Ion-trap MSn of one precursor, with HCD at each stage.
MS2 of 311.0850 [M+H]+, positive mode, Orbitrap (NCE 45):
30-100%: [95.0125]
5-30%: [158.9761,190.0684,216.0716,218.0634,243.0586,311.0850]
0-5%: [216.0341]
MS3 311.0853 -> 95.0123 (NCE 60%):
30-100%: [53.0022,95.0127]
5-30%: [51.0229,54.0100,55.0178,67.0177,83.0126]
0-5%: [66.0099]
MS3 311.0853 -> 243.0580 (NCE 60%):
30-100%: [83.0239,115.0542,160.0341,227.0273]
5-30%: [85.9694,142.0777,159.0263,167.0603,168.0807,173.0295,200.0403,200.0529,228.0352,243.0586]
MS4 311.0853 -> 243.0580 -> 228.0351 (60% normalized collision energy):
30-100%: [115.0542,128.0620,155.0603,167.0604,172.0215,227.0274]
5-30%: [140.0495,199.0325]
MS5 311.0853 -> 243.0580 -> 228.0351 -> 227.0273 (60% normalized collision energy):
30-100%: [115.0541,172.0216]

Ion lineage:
C17H15N2O2S+ -(C12H12N2S)-> C5H3O2+
C17H15N2O2S+ -(C4H4O)-> C13H11N2OS+ -(CH3)-> C12H8N2OS+ -(H)-> C12H7N2OS+
Composition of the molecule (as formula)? C17H14N2O2S
Annotation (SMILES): n1(C)c2c(sc1=NC(=O)c1ccco1)CCc1ccccc1-2
